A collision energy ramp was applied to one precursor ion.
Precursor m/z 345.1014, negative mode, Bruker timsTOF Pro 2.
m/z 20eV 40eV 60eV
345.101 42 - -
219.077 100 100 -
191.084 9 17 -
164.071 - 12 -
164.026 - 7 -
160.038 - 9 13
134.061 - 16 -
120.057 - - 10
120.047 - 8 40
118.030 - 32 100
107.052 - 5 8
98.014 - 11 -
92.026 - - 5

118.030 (C7H4NO-) becomes the base peak at high energy, while 219.077 (C11H11N2O3-) holds that role at low energy.
Which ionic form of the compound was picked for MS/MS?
[M-H]-
Major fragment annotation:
219.077 C11H11N2O3-; 164.071 C9H10NO2-; 134.061 C8H8NO-; 120.047 C7H6NO-; 118.030 C7H4NO-; 98.014 C3H2N2O2-
Predicted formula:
C18H19ClN2O3
Top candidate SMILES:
COc1ccc(CNC(=O)CNC(=O)c2ccc(C)cc2Cl)cc1
